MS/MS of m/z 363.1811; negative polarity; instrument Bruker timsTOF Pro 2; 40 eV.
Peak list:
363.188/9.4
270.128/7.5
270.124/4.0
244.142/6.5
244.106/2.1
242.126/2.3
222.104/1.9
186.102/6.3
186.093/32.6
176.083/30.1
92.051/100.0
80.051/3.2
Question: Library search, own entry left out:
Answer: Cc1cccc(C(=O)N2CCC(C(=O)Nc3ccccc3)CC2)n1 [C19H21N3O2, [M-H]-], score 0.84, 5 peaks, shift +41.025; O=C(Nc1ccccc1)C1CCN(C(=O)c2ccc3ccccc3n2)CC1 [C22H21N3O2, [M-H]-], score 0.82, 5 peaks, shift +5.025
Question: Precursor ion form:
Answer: [M-H]-
Question: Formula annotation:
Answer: C21H24N4O2
Question: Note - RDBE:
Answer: 12
Question: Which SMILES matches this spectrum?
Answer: O=C(Nc1ccccc1)C1CCN(C(=O)c2ccc3c(n2)CNCC3)CC1
